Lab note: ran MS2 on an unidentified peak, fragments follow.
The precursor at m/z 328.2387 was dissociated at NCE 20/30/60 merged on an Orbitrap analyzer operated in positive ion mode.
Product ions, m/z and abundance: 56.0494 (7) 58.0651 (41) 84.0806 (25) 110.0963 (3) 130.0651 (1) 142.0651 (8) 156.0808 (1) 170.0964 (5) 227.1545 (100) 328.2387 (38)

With [M+H]+ as the ion type, we get M = 328.2387 - 1.0073 = 327.2314.
Candidates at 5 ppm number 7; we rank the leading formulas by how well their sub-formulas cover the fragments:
C20H29N3O +1.1 ppm, 100%
C10H27F2N9O +2.3 ppm, 94%
C17H30FN3O2 -2.4 ppm, 40%
C18H34NO2P -3.9 ppm, 40%
Result: C20H29N3O explains the most MS/MS signal at +1.1 ppm, RDBE 8.
Fragment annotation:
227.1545 C15H19N2+, loss of C5H11NO
170.0964 C12H12N+, loss of C8H18N2O
142.0651 C10H8N+, loss of C10H22N2O
84.0806 C5H10N+, loss of C15H20N2O; tetrahydropyridinium (piperidine type)
58.0651 C3H8N+, loss of C17H22N2O
56.0494 C3H6N+, loss of C17H24N2O
Fragmentation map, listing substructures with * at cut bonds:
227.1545 *C(C)N1CCC(c2c[nH]c3ccccc23)CC1
84.0806 *C1CCN(*)CC1
Verdict: CCC(C)NC(=O)C(C)N1CCC(c2c[nH]c3ccccc23)CC1 (formula C20H29N3O).
